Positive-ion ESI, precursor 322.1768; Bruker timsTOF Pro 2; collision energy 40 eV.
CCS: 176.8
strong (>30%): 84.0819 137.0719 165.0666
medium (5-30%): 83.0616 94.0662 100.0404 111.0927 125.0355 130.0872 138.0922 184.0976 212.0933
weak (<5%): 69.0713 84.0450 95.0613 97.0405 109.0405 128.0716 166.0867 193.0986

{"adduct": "[M+H]+", "formula": "C16H23N3O4", "smiles": "O=C(O)C1CCCCN1C(=O)CCc1nc(C2CCCC2)no1", "name": "(2R)-1-[3-(3-cyclopentyl-1,2,4-oxadiazol-5-yl)propanoyl]piperidine-2-carboxylic acid"}
